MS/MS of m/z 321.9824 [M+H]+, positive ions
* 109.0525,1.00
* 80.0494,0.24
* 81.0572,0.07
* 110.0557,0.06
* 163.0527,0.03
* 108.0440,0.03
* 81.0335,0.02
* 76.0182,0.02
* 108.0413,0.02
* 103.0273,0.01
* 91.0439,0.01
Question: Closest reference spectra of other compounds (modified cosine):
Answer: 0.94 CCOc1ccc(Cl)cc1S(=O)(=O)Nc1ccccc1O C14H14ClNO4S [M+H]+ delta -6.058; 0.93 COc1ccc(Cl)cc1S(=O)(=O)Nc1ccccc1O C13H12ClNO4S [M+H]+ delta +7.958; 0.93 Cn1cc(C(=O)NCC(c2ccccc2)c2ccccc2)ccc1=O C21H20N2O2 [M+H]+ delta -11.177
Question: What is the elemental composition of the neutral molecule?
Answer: C12H8BrN3O3
Question: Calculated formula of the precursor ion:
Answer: C12H9BrN3O3+
Question: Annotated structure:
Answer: Cn1ccc(-c2nc(-c3ccc(Br)o3)no2)cc1=O
Question: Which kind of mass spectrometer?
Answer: Bruker timsTOF Pro 2
Question: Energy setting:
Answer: 60 eV
Question: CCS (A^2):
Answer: 167.5
